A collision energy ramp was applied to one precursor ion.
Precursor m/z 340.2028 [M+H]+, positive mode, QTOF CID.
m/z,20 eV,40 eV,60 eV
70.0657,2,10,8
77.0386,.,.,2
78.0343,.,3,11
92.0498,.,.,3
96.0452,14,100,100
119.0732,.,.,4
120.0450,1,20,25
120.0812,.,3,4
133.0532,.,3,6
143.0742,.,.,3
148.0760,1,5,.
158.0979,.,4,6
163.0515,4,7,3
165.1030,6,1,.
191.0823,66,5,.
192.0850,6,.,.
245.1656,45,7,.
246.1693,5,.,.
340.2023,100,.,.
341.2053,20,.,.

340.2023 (C20H26N3O2+) is most intense at low collision energy but is overtaken by 96.0452 (C5H6NO+) at high collision energy.
fragments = 245.1656 C15H21N2O+; 191.0823 C10H11N2O2+; 120.0450 C7H6NO+; 96.0452 C5H6NO+; 78.0343 C5H4N+; 70.0657 C4H8N+
formula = C20H25N3O2
smiles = CCc1cccc(CC)c1NC(=O)N1CCC(Oc2cccnc2)C1
name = N-(2,6-diethylphenyl)-3-(pyridin-3-yloxy)pyrrolidine-1-carboxamide
